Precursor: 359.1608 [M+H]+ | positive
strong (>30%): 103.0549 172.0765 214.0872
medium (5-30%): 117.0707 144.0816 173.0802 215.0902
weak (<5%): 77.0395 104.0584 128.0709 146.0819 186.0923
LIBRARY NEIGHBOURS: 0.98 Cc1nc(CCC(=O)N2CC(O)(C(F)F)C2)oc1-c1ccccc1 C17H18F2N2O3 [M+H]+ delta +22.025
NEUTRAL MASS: 358.1529
CANDIDATE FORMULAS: C19H22N2O5 (+1.8 ppm), C15H29F2O3PS (-2.2 ppm), C22H21F3O (-2.6 ppm), C11H23FN4O8 (+9.9 ppm); 76 CHNOPSFCl formulas within 10 ppm
FORMULA: C19H22N2O5
FRAGMENTS: 214.0872 C13H12NO2+, 186.0923 C12H12NO+, 172.0765 C11H10NO+, 144.0816 C10H10N+
GROUPS: carboxylic acid; amide; benzene ring; morpholine
SMILES: C(=O)(O)CC1CN(C(=O)CCc2nc(C)c(-c3ccccc3)o2)CCO1
NAME: 2-{4-[3-(4-methyl-5-phenyl-1,3-oxazol-2-yl)propanoyl]morpholin-2-yl}acetic acid
INSTRUMENT: Bruker timsTOF Pro 2
COLLISION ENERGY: 40 eV
CCS: 190.8
